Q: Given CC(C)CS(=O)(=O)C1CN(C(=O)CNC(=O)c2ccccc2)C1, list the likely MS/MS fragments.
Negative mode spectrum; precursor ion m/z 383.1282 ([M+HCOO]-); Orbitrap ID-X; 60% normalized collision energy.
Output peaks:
Major (>30%): 44.9977	63.9619 [O2S-]	121.0323 [C4H9O2S-] | Moderate (5-30%): 64.9697 [HO2S-] | Minor (<5%): 41.9981 [CNO-]	119.0041 [C3H5NO2S-]	160.0398 [C9H6NO2-]
